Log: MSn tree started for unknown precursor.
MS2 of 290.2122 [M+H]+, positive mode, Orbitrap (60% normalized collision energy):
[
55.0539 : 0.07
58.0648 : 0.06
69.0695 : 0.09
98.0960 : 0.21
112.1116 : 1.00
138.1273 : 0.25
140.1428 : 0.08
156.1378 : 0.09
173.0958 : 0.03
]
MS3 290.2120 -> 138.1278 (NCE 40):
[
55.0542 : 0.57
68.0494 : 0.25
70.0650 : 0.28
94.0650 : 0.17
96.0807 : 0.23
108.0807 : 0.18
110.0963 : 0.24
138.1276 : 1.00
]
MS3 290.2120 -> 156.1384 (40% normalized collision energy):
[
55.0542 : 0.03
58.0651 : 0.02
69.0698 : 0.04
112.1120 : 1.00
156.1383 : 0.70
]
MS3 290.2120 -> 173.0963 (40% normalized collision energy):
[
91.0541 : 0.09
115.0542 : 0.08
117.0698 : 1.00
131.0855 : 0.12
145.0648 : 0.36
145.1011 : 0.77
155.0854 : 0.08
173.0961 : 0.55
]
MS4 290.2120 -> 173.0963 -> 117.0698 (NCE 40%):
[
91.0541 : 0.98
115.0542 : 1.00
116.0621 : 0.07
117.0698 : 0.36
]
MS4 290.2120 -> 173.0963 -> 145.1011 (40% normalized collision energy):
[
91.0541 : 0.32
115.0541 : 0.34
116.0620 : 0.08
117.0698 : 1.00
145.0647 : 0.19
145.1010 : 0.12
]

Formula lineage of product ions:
C18H28NO2+ -(C9H12O2)-> C9H16N+
C18H28NO2+ -(C9H10O)-> C9H18NO+
C18H28NO2+ -(C6H15NO)-> C12H13O+ -(C3H4O)-> C9H9+
C18H28NO2+ -(C6H15NO)-> C12H13O+ -(CO)-> C11H13+
Deduce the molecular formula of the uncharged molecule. C18H27NO2. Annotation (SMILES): CC1CCCN(CC(O)COc2ccc3c(c2)CCC3)C1.
